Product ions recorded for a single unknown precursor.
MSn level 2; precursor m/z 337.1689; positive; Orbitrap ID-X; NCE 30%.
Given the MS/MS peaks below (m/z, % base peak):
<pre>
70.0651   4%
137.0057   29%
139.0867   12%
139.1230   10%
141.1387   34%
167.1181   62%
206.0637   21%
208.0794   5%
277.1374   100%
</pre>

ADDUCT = [M+H]+
PRECURSOR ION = C16H25N4O2S+
FORMULA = C16H24N4O2S
GROUPS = amide, tertiary amine, urea, pyrrolidine, thiophene
SMILES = NC(=O)NC(CC(=O)N1CCC(N2CCCC2)C1)c1cccs1
